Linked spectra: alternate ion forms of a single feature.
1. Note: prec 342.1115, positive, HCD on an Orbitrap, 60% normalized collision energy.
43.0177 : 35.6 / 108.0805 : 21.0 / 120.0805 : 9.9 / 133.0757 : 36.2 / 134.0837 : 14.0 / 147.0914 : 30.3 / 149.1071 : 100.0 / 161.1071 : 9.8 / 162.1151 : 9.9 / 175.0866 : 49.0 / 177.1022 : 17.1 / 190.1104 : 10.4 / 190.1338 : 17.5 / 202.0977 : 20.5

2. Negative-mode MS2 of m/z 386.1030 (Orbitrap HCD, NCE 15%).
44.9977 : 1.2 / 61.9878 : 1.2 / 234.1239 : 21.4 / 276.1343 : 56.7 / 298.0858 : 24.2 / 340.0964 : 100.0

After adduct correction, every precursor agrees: 341.1042 from 342.1115 as [M+H]+; 341.1048 from 386.1030 as [M+HCOO]-.
Molecular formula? C14H19N3O5S. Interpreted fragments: from the [M+H]+ precursor, 190.1338 C11H16N3+, 177.1022 C10H13N2O+, 175.0866 C10H11N2O+, 133.0757 C8H9N2+, 43.0177 C2H3O+. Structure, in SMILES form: CC(=O)OC(C)(C)C(=O)Nc1ccc2c(c1)N(C)S(=O)(=O)N2C.
